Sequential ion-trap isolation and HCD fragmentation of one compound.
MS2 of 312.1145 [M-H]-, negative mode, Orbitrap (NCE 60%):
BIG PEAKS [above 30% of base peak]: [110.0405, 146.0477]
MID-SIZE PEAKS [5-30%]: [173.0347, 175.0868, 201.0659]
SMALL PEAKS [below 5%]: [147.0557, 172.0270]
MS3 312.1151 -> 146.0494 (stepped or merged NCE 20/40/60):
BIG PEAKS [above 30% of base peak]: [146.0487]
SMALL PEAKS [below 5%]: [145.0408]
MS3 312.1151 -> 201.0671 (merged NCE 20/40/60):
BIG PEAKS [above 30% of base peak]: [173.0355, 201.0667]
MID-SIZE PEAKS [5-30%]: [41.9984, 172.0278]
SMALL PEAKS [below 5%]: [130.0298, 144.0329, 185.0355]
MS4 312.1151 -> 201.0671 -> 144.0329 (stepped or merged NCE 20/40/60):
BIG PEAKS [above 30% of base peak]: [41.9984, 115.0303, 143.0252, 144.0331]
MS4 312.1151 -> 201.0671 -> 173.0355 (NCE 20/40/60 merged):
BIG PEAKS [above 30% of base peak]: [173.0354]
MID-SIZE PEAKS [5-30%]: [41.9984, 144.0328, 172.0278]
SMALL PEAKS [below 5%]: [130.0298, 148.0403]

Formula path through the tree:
C17H15FN3O2- -(C6H6FN)-> C11H9N2O2- -(C3H5O)-> C8H4N2O-
C17H15FN3O2- -(C6H6FN)-> C11H9N2O2- -(C2H4)-> C9H5N2O2-
formula	C17H16FN3O2
smiles	CCN1C(=O)Cc2cc(NC(=O)Nc3ccc(F)cc3)ccc21
